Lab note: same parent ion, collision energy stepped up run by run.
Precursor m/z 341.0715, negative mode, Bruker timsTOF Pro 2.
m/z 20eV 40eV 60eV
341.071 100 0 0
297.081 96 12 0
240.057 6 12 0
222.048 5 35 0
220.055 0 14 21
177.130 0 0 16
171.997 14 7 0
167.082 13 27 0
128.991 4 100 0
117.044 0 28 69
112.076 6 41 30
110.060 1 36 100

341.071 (C15H15ClFN2O4-) is most intense at low collision energy but is overtaken by 110.060 (C6H8NO-) at high collision energy.
adduct	[M-H]-
fragments	297.081 C14H15ClFN2O2-; 222.048 C12H10ClFN-; 171.997 C7H4ClFNO-; 167.082 C8H11N2O2-; 128.991 C6H3ClF-; 112.076 C6H10NO-; 110.060 C6H8NO-
formula	C15H16ClFN2O4
smiles	CNC(=O)C1CCC(C(=O)O)N(C(=O)c2cc(F)cc(Cl)c2)C1
